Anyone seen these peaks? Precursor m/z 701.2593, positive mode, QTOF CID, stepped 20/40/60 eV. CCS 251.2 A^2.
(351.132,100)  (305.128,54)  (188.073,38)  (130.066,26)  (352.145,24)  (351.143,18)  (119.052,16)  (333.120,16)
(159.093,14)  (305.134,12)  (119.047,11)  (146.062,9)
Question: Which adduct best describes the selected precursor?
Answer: [2M+H]+
Question: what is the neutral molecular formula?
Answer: C20H18N2O4
Question: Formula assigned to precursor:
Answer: C40H37N4O8+
Question: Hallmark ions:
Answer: 159.093 = tryptophan immonium, 130.066 = indolylmethyl (quinolinium)
Question: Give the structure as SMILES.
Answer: O=C(O)C(Cc1c[nH]c2ccccc12)NC(=O)C1COc2ccccc21
